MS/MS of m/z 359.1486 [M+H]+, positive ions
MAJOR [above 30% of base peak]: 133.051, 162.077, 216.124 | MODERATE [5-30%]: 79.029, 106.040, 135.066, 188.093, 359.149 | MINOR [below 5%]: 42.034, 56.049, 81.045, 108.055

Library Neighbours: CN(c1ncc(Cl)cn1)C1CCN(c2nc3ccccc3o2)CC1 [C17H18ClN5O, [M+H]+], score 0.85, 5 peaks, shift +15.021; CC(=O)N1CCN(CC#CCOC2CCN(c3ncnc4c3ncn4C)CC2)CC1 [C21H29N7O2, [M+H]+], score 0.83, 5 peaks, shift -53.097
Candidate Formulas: C11H24FN4O6P (-1.2 ppm), C19H17F3N4 (+2.2 ppm), C16H19ClN8 (-2.2 ppm), C15H31ClO3S2 (+2.8 ppm), C21H18N4O2 (-4.6 ppm); 41 CHNOPSFCl formulas within 5 ppm
Formula: C16H19ClN8
Fragments: 216.124 C11H14N5+, 162.077 C7H8N5+, 133.051 C6H5N4+
Rdbe: 11
Smiles: CN(c1ncc(Cl)cn1)C1CCN(c2ncnc3c2ncn3C)CC1
Instrument: Orbitrap ID-X, MSn scans merged into one pseudo-MS2
Collision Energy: stepped or merged NCE 20/30/40/60
